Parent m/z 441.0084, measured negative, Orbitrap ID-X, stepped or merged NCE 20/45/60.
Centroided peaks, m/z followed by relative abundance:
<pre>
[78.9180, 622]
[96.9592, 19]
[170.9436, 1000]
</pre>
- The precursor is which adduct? [M-H]-
- Monoisotopic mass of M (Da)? 442.0164
- Parent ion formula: C20H14BrN2O5-
- Which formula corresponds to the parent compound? C20H15BrN2O5
- What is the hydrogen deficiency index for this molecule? 14
- Present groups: amide, benzene ring, furan, aryl bromide
- Translate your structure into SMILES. O=C(NN=Cc1ccc(COc2ccc(Br)cc2)o1)c1ccc2c(c1)OCO2
